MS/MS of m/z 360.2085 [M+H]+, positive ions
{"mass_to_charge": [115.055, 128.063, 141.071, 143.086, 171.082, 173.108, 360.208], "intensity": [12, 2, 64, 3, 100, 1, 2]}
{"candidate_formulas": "C10H24F3N9O2 (+2.0 ppm), C18H31FNO3P (-3.7 ppm), C23H25N3O (+4.1 ppm), C20H29N3OS (-5.3 ppm), C15H29N5O3S (+5.9 ppm); 40 CHNOPSFCl formulas within 10 ppm", "formula": "C23H25N3O", "precursor_ion": "C23H26N3O+", "fragments": "171.082 C12H11O+; 141.071 C11H9+; 115.055 C9H7+", "smiles": "COc1ccc2ccccc2c1CNC(c1nc2ccccc2[nH]1)C(C)C", "instrument": "Bruker timsTOF Pro 2", "collision_energy": "stepped 20/40/60 eV"}
